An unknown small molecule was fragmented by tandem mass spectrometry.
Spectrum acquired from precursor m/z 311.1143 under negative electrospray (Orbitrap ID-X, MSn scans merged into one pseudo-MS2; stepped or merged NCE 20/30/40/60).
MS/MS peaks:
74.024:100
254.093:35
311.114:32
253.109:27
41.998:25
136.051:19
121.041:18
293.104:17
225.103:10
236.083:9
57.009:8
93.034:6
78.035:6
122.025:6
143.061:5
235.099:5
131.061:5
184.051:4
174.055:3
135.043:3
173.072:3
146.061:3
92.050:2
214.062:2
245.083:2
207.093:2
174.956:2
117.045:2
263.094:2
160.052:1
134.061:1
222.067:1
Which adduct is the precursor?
[M-H]-
Identify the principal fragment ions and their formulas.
254.093 C14H12N3O2-; 253.109 C14H13N4O-; 121.041 C6H5N2O-; 74.024 C2H4NO2-; 41.998 CNO-
List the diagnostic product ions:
41.998 = cyanate
What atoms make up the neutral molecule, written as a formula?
C16H16N4O3
DBE:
11
Canonical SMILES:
CC(=NNC(=O)c1cccnc1)c1ccccc1OCC(N)=O
